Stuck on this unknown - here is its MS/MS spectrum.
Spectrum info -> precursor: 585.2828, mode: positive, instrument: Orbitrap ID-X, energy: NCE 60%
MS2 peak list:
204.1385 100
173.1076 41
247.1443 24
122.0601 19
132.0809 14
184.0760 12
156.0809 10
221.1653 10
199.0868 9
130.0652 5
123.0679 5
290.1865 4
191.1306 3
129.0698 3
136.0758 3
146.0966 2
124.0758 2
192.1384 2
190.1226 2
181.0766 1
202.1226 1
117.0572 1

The [M+H]+ assignment implies a neutral mass of 585.2828 - 1.0073 = 584.2755 Da.
Filtering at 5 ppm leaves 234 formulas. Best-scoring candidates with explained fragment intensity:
C25H42ClN8O4P 0.0 ppm, 100%
C26H42Cl2N8O3 -0.3 ppm, 100%
C29H37FN6O6 -0.6 ppm, 100%
C32H36N6O5 +1.4 ppm, 100%
Rather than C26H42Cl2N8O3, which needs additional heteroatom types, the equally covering C32H36N6O5 is selected (+1.4 ppm, RDBE 18).
Key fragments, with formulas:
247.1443 C14H19N2O2+, loss of C18H18N4O3
204.1385 C13H18NO+, loss of C19H19N5O4
173.1076 C11H13N2+, loss of C21H24N4O5
132.0809 C9H10N+, loss of C23H27N5O5
122.0601 C7H8NO+, loss of C25H29N5O4
Pieces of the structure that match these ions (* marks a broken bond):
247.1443 *C(=O)NCC1(c2ccc(OC)cn2)CCCCC1
204.1385 *CC1(c2ccc(OC)cn2)CCCCC1
173.1076 *NC(*)(C)Cc1c[nH]c2ccccc12
132.0809 *Cc1c[nH]c2ccccc12
What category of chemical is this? Amino acids, peptides, and analogues
The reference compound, C1CCCC(CNC(=O)C(C)(Cc2c[nH]c3ccccc23)NC(=O)Nc2ccc([N+](=O)[O-])cc2)(c2ccc(OC)cn2)C1, has the formula C32H36N6O5.
